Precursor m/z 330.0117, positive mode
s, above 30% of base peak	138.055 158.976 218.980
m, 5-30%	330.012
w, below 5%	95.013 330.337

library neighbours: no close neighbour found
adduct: [M+H]+
neutral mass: 329.0044
candidate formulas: C14H13Cl2NO2S (+0.1 ppm), C7H12ClF4N3OS2 (-0.7 ppm), C9H10ClF2N3O4S (-1.3 ppm), C7H4ClF4N7O2 (-2.1 ppm), C11H9FN3O4PS (+2.7 ppm); 51 CHNOPSFCl formulas within 5 ppm
formula: C14H13Cl2NO2S
smiles: O=C(NCCSCc1c(Cl)cccc1Cl)c1ccco1
instrument: Orbitrap ID-X
collision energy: NCE 15%
